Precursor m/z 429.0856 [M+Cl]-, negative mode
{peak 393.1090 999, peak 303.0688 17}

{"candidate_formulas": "C19H20F2N2O3S (-0.2 ppm), C14H21ClF2N6OS (+2.0 ppm), C19H18ClF3N4 (-2.6 ppm), C12H23ClF3N4O3P (+3.4 ppm), C10H20F2N4O10 (+3.7 ppm); 92 CHNOPSFCl formulas within 5 ppm", "formula": "C19H20F2N2O3S", "smiles": "NS(=O)(=O)c1cc(C(=O)N2CCCCC2Cc2ccc(F)cc2)ccc1F", "instrument": "Orbitrap ID-X", "collision_energy": "20% (normalized)"}
